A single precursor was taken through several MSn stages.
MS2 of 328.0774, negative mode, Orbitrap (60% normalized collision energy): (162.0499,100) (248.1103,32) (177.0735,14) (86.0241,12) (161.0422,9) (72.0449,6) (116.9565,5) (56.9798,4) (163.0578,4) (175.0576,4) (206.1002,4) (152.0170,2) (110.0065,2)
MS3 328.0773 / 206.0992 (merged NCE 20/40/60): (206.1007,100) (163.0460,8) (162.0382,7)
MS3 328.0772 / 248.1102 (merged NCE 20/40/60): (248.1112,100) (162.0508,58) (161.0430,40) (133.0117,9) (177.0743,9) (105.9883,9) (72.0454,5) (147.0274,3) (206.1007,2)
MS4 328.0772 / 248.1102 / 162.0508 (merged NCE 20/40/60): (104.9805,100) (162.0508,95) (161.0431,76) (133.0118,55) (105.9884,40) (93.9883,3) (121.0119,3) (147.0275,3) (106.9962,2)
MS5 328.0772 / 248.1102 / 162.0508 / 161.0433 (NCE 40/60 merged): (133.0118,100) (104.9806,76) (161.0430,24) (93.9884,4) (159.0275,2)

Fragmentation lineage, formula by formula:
C15H19ClNO3S-, minus CHClO2 gives C14H18NOS-, minus C4H8NO gives C10H10S-, minus H gives C10H9S-
adduct: [M-H]-
formula: C15H20ClNO3S
smiles: CC(=O)N(CC(=O)O)CC1(c2ccc(Cl)s2)CCCCC1
name: (acetyl{[1-(5-chloro-2-thienyl)cyclohexyl]methyl}amino)acetic acid
